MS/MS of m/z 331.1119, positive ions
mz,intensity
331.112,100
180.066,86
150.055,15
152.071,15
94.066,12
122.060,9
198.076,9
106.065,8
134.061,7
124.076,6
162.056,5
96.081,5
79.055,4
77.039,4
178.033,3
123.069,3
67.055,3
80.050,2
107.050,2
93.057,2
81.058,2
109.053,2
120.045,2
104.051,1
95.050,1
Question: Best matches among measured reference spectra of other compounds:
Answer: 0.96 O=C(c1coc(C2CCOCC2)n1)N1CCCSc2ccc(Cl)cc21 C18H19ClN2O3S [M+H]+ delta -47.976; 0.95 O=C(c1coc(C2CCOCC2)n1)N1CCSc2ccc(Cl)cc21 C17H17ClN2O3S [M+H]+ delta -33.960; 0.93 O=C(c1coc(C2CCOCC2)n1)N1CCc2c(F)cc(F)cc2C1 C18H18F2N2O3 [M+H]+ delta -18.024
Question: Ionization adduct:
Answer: [M+H]+
Question: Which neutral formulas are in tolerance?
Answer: C17H18N2O3S (+2.5 ppm), C14H17ClF2N4O (-3.9 ppm), C11H23ClN2O5S (+9.1 ppm); 75 CHNOPSFCl formulas within 10 ppm
Question: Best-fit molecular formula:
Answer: C17H18N2O3S
Question: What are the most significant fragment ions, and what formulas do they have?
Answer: 180.066 C9H10NO3+; 152.071 C8H10NO2+; 150.055 C8H8NO2+; 134.061 C8H8NO+; 124.076 C7H10NO+; 122.060 C7H8NO+; 106.065 C7H8N+; 94.066 C6H8N+
Question: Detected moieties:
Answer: amide; thioether; benzene ring
Question: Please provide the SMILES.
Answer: O=C(c1coc(C2CCOCC2)n1)N1CCSc2ccccc21
Question: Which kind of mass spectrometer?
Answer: Bruker timsTOF Pro 2
Question: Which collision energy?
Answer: stepped 20/40/60 eV
Question: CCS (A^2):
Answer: 178.9
